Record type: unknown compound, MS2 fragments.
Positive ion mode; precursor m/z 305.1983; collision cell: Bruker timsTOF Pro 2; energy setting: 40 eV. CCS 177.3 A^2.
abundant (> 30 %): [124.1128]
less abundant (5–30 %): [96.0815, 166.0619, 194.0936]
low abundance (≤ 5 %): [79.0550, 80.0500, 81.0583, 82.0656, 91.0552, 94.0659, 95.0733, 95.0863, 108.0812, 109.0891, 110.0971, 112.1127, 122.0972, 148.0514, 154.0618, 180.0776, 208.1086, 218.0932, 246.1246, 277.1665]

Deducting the [M+H]+ adduct from the precursor gives 305.1983 - 1.0073 = 304.1910 Da.
14 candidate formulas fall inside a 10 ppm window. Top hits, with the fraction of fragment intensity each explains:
C9H24N10S +1.4 ppm, 80%
C16H24N4O2 +3.6 ppm, 96%
C11H25ClN8 +6.4 ppm, 82%
Record: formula C16H24N4O2; mass accuracy +3.6 ppm; RDBE 7; chosen by fragment support.
Explained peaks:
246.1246 C13H16N3O2+, loss of C3H9N
218.0932 C11H12N3O2+, loss of C5H13N
194.0936 C9H12N3O2+, loss of C7H13N
166.0619 C7H8N3O2+, loss of C9H17N
124.1128 C8H14N+, loss of C8H11N3O2
96.0815 C6H10N+, loss of C10H15N3O2
94.0659 C6H8N+, loss of C10H17N3O2
Substructures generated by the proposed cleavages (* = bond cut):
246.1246 *CC1(*)CCN(c2ncc(C(=O)OCC)c(C)n2)C1
124.1128 *CCC1(C*)CCCN1C
Everything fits CCOC(=O)c1cnc(N2CCC3(CCCN3C)C2)nc1C, a C16H24N4O2 molecule.
